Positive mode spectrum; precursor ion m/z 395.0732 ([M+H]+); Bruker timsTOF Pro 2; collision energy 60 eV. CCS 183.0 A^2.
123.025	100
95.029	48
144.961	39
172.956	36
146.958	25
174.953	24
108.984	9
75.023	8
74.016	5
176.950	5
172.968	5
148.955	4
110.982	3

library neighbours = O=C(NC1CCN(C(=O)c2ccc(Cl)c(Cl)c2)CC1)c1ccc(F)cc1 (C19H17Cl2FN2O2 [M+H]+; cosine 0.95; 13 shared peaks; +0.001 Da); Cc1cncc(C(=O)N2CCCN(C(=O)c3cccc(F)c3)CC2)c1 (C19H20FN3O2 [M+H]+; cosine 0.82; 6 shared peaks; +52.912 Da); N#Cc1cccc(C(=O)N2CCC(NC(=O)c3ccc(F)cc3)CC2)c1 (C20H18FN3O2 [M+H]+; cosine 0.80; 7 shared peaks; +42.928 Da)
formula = C19H17Cl2FN2O2
precursor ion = C19H18Cl2FN2O2+
smiles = O=C(c1ccccc1F)N1CCCN(C(=O)c2cccc(Cl)c2Cl)CC1
name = 1-(2,3-dichlorobenzoyl)-4-(2-fluorobenzoyl)-1,4-diazepane
